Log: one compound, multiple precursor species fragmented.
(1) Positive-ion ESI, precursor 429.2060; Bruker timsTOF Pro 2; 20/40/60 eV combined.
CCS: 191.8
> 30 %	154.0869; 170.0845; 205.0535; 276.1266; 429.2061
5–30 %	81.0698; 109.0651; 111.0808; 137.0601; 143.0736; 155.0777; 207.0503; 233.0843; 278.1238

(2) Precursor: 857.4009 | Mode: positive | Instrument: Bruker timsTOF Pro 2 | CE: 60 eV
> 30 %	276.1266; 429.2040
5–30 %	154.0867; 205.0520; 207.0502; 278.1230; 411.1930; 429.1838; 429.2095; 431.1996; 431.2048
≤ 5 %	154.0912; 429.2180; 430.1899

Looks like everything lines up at 428.1987 from 429.2060 as [M+H]+, 428.1968 from 857.4009 as [2M+H]+ neutral.
- Molecular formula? C23H29ClN4O2
- Fragment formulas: from the [M+H]+ precursor, 276.1266 C15H19ClN3+, 205.0535 C11H10ClN2+, 170.0845 C11H10N2+, 154.0869 C8H12NO2+, 137.0601 C8H9O2+
- Proposed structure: CC1(C)Cc2c(cnn2-c2ccccc2Cl)CN(C(=O)CCC2(C)CCC(=O)N2)C1
